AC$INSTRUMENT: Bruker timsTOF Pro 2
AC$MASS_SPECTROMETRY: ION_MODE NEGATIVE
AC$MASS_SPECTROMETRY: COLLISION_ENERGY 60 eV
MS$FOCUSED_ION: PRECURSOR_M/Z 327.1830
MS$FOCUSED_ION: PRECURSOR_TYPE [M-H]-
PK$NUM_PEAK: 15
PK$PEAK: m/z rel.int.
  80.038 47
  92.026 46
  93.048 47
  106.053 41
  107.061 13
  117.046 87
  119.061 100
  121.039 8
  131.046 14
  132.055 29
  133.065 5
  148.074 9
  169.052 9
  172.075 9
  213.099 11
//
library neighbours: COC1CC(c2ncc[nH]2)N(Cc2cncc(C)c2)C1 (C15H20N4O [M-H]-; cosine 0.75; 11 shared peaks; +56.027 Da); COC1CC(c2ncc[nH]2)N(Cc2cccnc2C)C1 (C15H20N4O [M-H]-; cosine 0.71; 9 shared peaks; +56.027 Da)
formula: C18H24N4O2
fragments: 119.061 C7H7N2-; 117.046 C7H5N2-; 106.053 C6H6N2-; 92.026 C4H2N3-; 80.038 C4H4N2-
smiles: c1cnc(C2CC(OC)CN2Cc2cccc(C(=O)N(C)C)c2)[nH]1
